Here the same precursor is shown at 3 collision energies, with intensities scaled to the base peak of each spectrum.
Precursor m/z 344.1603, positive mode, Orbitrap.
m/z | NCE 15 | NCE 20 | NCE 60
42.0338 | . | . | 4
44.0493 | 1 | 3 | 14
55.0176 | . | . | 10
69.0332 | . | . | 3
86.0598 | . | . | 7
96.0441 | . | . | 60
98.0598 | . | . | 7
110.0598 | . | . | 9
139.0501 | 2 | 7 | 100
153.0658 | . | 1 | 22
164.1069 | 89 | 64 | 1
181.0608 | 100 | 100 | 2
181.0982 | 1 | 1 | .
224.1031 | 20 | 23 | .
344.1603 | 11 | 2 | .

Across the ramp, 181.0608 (C8H9N2O3+) is the base peak at the low end and 139.0501 (C6H7N2O2+) at the high end.
adduct: [M+H]+
fragments: 224.1031 C10H14N3O3+; 181.0608 C8H9N2O3+; 164.1069 C10H14NO+; 153.0658 C7H9N2O2+; 139.0501 C6H7N2O2+; 96.0441 C5H6NO+; 55.0176 C3H3O+; 44.0493 C2H6N+
formula: C18H21N3O4
smiles: Cc1[nH]c(=O)[nH]c(=O)c1CCC(=O)N1CCOCC1c1ccccc1
